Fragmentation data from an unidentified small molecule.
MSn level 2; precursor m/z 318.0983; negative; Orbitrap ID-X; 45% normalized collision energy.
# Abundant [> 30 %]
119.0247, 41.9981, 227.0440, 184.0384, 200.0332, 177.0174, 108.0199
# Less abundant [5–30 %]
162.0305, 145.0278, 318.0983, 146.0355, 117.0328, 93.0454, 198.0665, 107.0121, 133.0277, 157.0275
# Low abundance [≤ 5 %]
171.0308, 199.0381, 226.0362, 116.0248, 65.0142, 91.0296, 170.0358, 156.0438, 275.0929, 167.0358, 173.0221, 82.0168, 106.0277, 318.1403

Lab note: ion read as [M-H]-, so M = 318.0983 + 1.0073 = 319.1056 Da.
5 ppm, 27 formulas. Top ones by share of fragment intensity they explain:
C9H17N7O4S -2.2 ppm, 66%
C10H18N5O5P +3.2 ppm, 79%
C17H13N5O2 -4.2 ppm, 92%
C9H14FN7O5 +4.8 ppm, 87%
Only C17H13N5O2 explains m/z 227.0440, assigning it to C10H5N5O2-; C9H14FN7O5 does not.
Taking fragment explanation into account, C17H13N5O2 ranks highest (-4.2 ppm; RDBE 14).
Consistent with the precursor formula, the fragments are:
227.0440 C10H5N5O2-, loss of C7H7
162.0305 C7H4N3O2-, loss of C10H8N2
146.0355 C7H4N3O-, loss of C10H8N2O
145.0278 C7H3N3O-, loss of C10H9N2O
133.0277 C6H3N3O-, loss of C11H9N2O
117.0328 C6H3N3-, loss of C11H9N2O2
41.9981 CNO-, loss of C16H12N4O; cyanate
Portions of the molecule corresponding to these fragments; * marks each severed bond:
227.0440 *n1cc(Oc2nc(=O)c3ccncc3[nH]2)cn1
162.0305 *Oc1nc(=O)c2ccncc2[nH]1
146.0355 *c1nc(=O)c2ccncc2[nH]1
145.0278 *c1nc(=O)c2ccncc2[nH]1
What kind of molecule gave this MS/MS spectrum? Organic oxygen compounds > Organooxygen compounds > Ethers
Structure: O=c1nc(Oc2cnn(Cc3ccccc3)c2)[nH]c2cnccc12 (C17H13N5O2).
